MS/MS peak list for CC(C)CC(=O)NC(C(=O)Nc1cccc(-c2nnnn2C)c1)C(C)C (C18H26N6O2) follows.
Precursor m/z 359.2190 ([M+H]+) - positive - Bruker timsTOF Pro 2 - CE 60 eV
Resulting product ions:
(72.0816, 100) <C4H10N+> / (133.0770, 59) / (119.0604, 26) <C7H7N2+> / (118.0533, 17) <C7H6N2+> / (85.0651, 12) <C5H9O+> / (230.1414, 9) <C12H16N5+> / (159.0536, 8) / (176.0920, 5) <C8H10N5+> / (132.0799, 4) <C9H10N+> / (157.0842, 4) / (202.0745, 3) <C9H8N5O+> / (117.0574, 3) / (92.0467, 3) / (92.0520, 3) / (134.0909, 3)
Collision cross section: 186.5
